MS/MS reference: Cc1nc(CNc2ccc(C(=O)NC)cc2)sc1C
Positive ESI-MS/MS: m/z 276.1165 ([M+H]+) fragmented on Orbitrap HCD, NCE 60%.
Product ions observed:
strong (>30%): 86.018 126.037 [C6H8NS+]
medium (5-30%): 44.979 70.995 85.010 120.044 [C7H6NO+]
weak (<5%): 58.028 [C2H4NO+] 58.995 65.038 92.049 [C6H6N+] 94.065 [C6H8N+] 99.026
